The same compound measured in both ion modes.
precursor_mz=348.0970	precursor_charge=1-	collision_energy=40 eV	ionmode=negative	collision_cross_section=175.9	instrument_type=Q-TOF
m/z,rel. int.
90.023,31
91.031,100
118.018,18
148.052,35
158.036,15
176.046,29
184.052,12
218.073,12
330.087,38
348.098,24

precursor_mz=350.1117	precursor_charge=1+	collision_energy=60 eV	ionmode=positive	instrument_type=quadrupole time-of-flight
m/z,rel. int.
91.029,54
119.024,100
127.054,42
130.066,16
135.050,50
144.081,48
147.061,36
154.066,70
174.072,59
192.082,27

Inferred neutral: 349.1043 from 348.0970 as [M-H]-, 349.1044 from 350.1117 as [M+H]+
Formula	C17H14F3N3O2
Fragments	from the [M+H]+ precursor, 192.082 C11H11FNO+, 144.081 C10H10N+, 127.054 C10H7+, 119.024 C6H3N2O+, 91.029 C5H3N2+
Smiles	N#Cc1c[nH]c(C(=O)N2CC(O)CC2c2ccccc2C(F)(F)F)c1
